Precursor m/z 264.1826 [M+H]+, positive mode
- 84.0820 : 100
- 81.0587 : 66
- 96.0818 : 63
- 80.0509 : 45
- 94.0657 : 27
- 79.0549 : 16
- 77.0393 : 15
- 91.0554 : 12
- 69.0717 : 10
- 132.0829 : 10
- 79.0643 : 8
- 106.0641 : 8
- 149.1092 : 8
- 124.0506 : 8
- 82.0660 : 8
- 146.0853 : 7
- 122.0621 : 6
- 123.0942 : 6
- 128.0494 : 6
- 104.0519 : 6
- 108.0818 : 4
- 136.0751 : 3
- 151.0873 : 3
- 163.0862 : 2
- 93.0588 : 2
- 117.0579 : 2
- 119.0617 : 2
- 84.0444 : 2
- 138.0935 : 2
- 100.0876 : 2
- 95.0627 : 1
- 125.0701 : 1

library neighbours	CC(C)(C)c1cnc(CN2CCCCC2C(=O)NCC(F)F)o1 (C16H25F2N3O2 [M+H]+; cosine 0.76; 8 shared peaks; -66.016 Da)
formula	C13H21N5O
smiles	CCc1c(C(=O)NC2CC3(C2)CC3N)nnn1CC
instrument	Bruker timsTOF Pro 2
collision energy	60 eV
